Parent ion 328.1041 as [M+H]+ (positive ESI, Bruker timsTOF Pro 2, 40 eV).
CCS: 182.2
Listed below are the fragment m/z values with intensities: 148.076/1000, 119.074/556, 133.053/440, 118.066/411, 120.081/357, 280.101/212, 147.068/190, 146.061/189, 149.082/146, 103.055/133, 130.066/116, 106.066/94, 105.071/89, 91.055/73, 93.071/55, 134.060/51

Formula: C15H21NO3S2
Smiles: CSCc1cccc(NC(=O)CS(=O)(=O)C2CCCC2)c1
